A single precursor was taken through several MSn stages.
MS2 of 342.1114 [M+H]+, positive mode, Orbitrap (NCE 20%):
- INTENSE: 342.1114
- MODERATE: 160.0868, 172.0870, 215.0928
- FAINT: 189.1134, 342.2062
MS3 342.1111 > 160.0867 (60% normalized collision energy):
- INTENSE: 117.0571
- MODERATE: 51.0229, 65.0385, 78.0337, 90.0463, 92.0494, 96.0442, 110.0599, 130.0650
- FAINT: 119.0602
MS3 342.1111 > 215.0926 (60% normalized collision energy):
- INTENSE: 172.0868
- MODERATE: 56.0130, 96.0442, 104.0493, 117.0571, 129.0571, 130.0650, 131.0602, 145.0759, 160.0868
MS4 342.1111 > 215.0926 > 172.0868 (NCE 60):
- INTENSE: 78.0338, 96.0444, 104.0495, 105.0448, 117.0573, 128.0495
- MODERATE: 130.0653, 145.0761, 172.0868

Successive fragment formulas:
C17H17ClN5O+ -(C8H7ClN2O)-> C9H10N3+
C17H17ClN5O+ -(C6H6ClN)-> C11H11N4O+ -(CHNO)-> C10H10N3+
- Write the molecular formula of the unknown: C17H16ClN5O
- Best-matching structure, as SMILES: Cn1nc(-c2ccccn2)cc1CNC(=O)Nc1ccccc1Cl
